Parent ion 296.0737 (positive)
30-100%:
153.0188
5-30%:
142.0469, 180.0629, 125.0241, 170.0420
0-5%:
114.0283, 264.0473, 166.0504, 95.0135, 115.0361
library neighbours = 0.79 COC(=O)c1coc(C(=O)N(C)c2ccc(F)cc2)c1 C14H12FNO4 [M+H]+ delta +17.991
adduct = [M+H]+
formula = C14H11F2NO4
fragments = 180.0629 C10H8F2N+; 170.0420 C8H6F2NO+; 153.0188 C7H5O4+; 142.0469 C7H6F2N+; 114.0283 C6H4F2+
groups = ester; amide; methoxy; benzene ring; furan; aryl fluoride
smiles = COC(=O)c1ccc(C(=O)N(C)c2ccc(F)c(F)c2)o1
instrument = Bruker timsTOF Pro 2
collision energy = 40 eV
ccs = 162.6
